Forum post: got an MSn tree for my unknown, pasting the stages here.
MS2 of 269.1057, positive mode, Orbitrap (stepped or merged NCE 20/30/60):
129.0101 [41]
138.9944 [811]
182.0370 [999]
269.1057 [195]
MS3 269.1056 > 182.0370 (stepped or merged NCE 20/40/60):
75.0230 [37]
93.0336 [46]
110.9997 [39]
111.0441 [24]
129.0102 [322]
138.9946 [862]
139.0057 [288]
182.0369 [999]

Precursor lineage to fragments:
C13H18ClN2O2+ -(C4H9NO)-> C9H9ClNO+
Give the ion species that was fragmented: [M+H]+. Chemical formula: C13H17ClN2O2. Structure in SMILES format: O=C(NCCN1CCOCC1)c1ccc(Cl)cc1. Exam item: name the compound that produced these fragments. moclobemide.
